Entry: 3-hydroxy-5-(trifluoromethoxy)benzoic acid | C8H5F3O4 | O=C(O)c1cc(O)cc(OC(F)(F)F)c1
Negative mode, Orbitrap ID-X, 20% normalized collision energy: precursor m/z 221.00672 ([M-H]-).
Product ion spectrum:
over 30% | 84.99017	91.01845	221.00594
5 to 30% | 111.02471	177.01623
